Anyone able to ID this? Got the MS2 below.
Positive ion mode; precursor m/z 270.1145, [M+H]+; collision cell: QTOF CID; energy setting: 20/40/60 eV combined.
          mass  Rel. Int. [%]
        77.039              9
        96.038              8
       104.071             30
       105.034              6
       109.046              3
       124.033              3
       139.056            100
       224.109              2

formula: C13H16FNO4
groups: carboxylic acid, amide, methoxy, benzene ring, aryl fluoride
smiles: COc1ccc(CC(=O)NC(C)(C)C(=O)O)cc1F
name: 2-[2-(3-fluoro-4-methoxyphenyl)acetamido]-2-methylpropanoic acid
